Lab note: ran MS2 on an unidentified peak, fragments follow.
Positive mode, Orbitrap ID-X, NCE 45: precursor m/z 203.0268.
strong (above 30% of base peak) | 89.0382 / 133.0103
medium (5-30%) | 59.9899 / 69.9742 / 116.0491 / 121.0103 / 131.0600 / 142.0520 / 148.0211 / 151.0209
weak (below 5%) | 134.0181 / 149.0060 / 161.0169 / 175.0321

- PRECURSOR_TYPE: [M+H-H2O]+
- Which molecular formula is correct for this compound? C10H8N2O2S
- Structure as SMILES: Nc1nc(C(=O)O)c(-c2ccccc2)s1
